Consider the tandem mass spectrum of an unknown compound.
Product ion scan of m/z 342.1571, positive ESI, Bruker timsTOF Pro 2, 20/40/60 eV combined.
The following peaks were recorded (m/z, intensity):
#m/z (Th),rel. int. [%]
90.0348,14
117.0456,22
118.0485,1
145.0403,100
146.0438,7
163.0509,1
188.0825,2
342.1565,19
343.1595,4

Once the [M+H]+ adduct is accounted for, M = 342.1571 - 1.0073 = 341.1498 Da.
How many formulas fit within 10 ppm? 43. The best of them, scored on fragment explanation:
C14H20FN5O4 -0.3 ppm, 98%
C15H24N3O4P -1.8 ppm, 98%
C17H19N5O3 +3.0 ppm, 98%
C11H21F2N5O5 -3.7 ppm, 98%
Coverage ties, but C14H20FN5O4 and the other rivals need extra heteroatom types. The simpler C17H19N5O3 is right (+3.0 ppm; RDBE 11).
Breaking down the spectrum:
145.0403 C8H5N2O+, loss of C9H15N3O2
117.0456 C7H5N2+, loss of C10H15N3O3
Candidate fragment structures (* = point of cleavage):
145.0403 *C(=O)c1cccc2cn[nH]c12
117.0456 *c1cccc2cn[nH]c12
Record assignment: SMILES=CC(C)c1nnc(C2CN(C(=O)c3cccc4cn[nH]c34)CCO2)o1; formula=C17H19N5O3
Because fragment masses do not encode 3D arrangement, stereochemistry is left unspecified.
